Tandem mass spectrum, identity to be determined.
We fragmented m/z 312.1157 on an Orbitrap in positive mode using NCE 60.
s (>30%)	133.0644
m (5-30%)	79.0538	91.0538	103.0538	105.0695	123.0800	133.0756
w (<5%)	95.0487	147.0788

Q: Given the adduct [M+H]+, what is the neutral mass? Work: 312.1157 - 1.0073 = 311.1084 Da.
formula_candidates=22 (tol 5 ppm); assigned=C17H17N3OS; error=-2.6 ppm; rdbe=11
Product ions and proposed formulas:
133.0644 C9H9O+, loss of C8H9N3S
105.0695 C8H9+, loss of C9H9N3OS
103.0538 C8H7+, loss of C9H11N3OS
91.0538 C7H7+, loss of C10H11N3OS; benzyl/tropylium
79.0538 C6H7+, loss of C11H11N3OS
Observed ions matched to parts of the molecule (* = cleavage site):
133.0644 *C(=O)c1ccc(CC)cc1
105.0695 *c1ccc(CC)cc1
103.0538 *c1ccc(CC)cc1
91.0538 *Cc1ccc(*)cc1
Our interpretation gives 4-ETHYL-N-[2-METHYL-5-(1H-PYRAZOL-5-YL)THIOPHEN-3-YL]BENZAMIDE (C17H17N3OS): CCc1ccc(C(=O)Nc2cc(-c3ccn[nH]3)sc2C)cc1
